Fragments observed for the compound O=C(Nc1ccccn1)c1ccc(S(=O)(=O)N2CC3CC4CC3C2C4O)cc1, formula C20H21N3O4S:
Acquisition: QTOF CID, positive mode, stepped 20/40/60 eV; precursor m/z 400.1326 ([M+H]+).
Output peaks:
high (>30%): 242.1182; 400.1343
mid (5-30%): 78.0348; 197.0714; 213.0665; 261.0336; 306.0803; 382.1228
low (<5%): 77.0395; 105.0340; 121.0290; 328.0761
CCS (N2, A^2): 204.0
